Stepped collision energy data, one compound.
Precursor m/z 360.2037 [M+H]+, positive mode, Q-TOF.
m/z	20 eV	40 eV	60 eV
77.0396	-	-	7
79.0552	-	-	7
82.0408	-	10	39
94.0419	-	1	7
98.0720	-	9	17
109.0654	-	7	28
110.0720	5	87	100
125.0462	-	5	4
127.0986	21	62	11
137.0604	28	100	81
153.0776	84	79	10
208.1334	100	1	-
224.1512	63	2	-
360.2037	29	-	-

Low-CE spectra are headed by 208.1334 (C12H18NO2+); high-CE spectra are headed by 110.0720 (C5H8N3+).
{"fragments": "224.1512 C10H18N5O+; 208.1334 C12H18NO2+; 153.0776 C6H9N4O+; 137.0604 C8H9O2+; 127.0986 C5H11N4+; 110.0720 C5H8N3+; 109.0654 C7H9O+; 98.0720 C4H8N3+", "formula": "C18H25N5O3", "smiles": "CCn1ncnc1CNC(=O)N1Cc2ccc(OC)cc2OC(C)(C)C1"}
